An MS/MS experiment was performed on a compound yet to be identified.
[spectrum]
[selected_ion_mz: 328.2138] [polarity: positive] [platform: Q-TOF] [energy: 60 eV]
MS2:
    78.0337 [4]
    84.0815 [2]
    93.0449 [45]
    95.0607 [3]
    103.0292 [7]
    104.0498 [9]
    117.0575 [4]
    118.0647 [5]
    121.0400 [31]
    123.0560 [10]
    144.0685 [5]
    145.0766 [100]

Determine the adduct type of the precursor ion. [M+H]+. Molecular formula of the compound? C18H25N5O. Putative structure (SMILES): Cc1n[nH]cc1C1CCN(C(=O)c2cccnc2NC(C)C)CC1.
